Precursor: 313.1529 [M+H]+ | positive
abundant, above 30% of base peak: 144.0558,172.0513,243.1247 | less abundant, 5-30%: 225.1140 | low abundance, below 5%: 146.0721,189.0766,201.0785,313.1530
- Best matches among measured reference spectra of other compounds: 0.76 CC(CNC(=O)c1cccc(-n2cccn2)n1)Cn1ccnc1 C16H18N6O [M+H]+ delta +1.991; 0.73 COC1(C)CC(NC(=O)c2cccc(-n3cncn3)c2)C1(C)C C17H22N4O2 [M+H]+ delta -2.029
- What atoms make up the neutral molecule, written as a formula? C14H16N8O
- What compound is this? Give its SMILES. CCCC(NC(=O)c1cccc(-n2cccn2)n1)c1nnn[nH]1
- Instrument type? Bruker timsTOF Pro 2
- Energy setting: 20 eV
- CCS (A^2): 175.9
